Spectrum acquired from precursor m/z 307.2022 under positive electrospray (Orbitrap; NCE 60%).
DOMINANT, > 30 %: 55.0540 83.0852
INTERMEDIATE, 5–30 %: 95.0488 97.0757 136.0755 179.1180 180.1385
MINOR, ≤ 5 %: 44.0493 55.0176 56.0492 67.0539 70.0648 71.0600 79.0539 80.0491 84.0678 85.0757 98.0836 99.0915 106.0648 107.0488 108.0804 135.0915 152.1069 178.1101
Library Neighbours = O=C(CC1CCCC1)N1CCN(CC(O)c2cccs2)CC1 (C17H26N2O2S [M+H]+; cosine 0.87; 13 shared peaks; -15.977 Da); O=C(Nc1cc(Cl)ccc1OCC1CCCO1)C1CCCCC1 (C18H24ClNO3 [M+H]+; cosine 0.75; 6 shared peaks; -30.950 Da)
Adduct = [M+H]+
Formula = C17H26N2O3
Precursor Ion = C17H27N2O3+
Fragments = 180.1385 C11H18NO+; 179.1180 C10H15N2O+; 178.1101 C10H14N2O+; 136.0755 C8H10NO+; 97.0757 C5H9N2+; 95.0488 C6H7O+; 83.0852 C6H11+; 55.0540 C4H7+
Smiles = O=C(C1CCCCC1)N1CCN(CC(O)c2ccco2)CC1
